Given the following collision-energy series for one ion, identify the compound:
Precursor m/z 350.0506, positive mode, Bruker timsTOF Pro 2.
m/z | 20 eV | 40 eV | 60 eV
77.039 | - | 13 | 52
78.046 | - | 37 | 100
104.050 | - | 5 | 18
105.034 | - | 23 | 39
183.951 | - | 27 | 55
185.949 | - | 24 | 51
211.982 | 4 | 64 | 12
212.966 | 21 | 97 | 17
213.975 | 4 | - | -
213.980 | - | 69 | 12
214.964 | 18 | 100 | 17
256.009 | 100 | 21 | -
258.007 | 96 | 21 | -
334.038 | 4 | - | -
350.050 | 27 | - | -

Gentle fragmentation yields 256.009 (C9H11BrN3O+) as the main ion, while stronger fragmentation makes 78.046 (C6H6+) the main ion.
{"adduct": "[M+H]+", "fragments": "256.009 C9H11BrN3O+; 212.966 C7H6BrN2O+; 211.982 C7H7BrN3+; 183.951 C5H3BrN3+; 105.034 C7H5O+; 78.046 C6H6+; 77.039 C6H5+", "formula": "C15H16BrN3O2", "smiles": "O=C(NCCOc1ccccc1)c1[nH]nc(C2CC2)c1Br"}
